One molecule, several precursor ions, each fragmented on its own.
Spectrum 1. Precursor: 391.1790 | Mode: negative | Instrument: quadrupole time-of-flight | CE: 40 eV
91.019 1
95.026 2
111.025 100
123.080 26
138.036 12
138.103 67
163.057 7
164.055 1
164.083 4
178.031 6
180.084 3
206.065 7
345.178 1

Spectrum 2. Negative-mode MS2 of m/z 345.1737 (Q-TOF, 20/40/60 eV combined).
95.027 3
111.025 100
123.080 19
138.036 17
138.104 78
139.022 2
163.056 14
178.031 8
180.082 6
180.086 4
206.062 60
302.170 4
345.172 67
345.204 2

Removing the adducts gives 346.1808 from 391.1790 as [M+HCOO]-; 346.1810 from 345.1737 as [M-H]-.
formula	C18H23FN4O2
fragments	from the [M-H]- precursor, 206.062 C11H9FNO2-, 178.031 C9H5FNO2-, 138.104 C7H12N3-, 138.036 C7H5FNO-, 111.025 C6H4FO-
smiles	CC(C)c1nn(C)cc1NC(=O)NC1CCCOc2cc(F)ccc21
